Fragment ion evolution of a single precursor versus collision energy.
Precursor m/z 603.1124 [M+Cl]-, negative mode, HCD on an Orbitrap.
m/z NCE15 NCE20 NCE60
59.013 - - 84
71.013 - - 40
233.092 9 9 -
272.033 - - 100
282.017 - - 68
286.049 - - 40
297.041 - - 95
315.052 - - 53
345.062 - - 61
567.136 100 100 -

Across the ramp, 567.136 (C25H27O15-) is the base peak at the low end and 272.033 (C14H8O6-) at the high end.
1. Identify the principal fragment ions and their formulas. 567.136 C25H27O15-; 345.062 C17H13O8-; 315.052 C16H11O7-; 297.041 C16H9O6-; 286.049 C15H10O6-; 282.017 C15H6O6-; 272.033 C14H8O6-; 71.013 C3H3O2-
2. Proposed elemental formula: C25H28O15
3. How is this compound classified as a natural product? Shikimates and Phenylpropanoids > Xanthones > Plant xanthones
4. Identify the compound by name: Polygalaxanthone XI
5. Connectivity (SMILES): COc1cc2c(=O)c3c(O)c(C4OC(CO)C(O)C(O)C4OC4OCC(O)(CO)C4O)c(O)cc3oc2cc1O
6. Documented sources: Polygala tenuifolia
